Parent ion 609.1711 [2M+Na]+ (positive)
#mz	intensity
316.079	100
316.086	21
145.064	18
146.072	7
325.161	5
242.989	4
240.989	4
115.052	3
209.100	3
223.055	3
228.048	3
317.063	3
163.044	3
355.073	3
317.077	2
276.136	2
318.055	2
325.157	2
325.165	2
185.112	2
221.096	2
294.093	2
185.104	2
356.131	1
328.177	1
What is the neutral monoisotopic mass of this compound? 293.0899
Give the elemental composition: C14H15NO6
Resolved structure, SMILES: O=C(O)C1CN(C(=O)c2ccc3c(c2)OCCO3)CCO1
Instrument: Bruker timsTOF Pro 2
CE: 40 eV
CCS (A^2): 237.4
